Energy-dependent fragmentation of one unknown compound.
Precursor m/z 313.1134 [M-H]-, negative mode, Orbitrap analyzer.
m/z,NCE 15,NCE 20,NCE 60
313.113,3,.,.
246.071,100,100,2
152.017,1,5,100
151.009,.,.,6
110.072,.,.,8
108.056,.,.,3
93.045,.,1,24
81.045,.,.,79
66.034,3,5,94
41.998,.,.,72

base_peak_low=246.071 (C12H12N3OS-); base_peak_high=152.017 (C7H6NOS-)
What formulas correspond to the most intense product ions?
246.071 C12H12N3OS-, 152.017 C7H6NOS-, 93.045 C5H5N2-, 81.045 C4H5N2-, 66.034 C4H4N-, 41.998 CNO-
Give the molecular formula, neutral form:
C16H18N4OS
Can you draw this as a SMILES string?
O=C(CC(c1ccsc1)n1cccc1)NCCc1cnc[nH]1
